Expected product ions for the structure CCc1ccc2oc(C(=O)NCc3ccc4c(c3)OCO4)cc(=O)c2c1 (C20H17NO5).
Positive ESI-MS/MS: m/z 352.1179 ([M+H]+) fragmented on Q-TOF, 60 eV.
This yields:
strong (>30%): 135.0446 [C8H7O2+] 77.0387 [C6H5+]
medium (5-30%): 175.0758 [C11H11O2+] 160.0527 [C10H8O2+] 147.0447 [C9H7O2+] 105.0336 [C7H5O+] 79.0541 [C6H7+]
weak (<5%): 159.0448 [C10H7O2+] 131.0499 [C9H7O+] 117.0700 [C9H9+] 103.0544 [C8H7+] 93.0334 [C6H5O+] 91.0539 [C7H7+]
Ion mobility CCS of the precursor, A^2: 191.8
